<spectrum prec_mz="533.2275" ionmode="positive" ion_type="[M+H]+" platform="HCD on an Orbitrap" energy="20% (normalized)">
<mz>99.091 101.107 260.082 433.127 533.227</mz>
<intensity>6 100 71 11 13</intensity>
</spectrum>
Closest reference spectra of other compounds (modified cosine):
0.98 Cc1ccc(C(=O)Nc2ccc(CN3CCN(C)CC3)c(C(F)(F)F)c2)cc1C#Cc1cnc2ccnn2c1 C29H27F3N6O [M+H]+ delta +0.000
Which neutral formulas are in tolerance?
C39H29FO (0.0 ppm), C33H37ClO2S (-0.1 ppm), C29H27F3N6O (+0.7 ppm), C15H30F6N8O6 (+1.8 ppm), C36H30F2O2 (-2.2 ppm); 204 CHNOPSFCl formulas within 5 ppm
Composition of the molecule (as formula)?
C29H27F3N6O
Annotate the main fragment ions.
433.127 C24H16F3N4O+; 260.082 C16H10N3O+; 101.107 C5H13N2+; 99.091 C5H11N2+
Substructures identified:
amide, tertiary amine, benzene ring, piperazine, imidazole, trifluoromethyl, alkyne
Name:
Ponatinib
Putative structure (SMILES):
Cc1ccc(C(=O)Nc2ccc(CN3CCN(C)CC3)c(C(F)(F)F)c2)cc1C#Cc1cnc2cccnn12
